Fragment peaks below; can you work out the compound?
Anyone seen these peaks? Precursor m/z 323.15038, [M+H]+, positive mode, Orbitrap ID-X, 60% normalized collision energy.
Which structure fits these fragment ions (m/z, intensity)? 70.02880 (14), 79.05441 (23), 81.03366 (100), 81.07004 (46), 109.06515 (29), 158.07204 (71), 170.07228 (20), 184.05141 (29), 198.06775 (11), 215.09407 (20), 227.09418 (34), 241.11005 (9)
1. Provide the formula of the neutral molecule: C18H18N4O2
2. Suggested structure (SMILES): C1(c2nc3ccccc3[nH]2)=C(O)CN(C(C)Cc2ccco2)C1=N
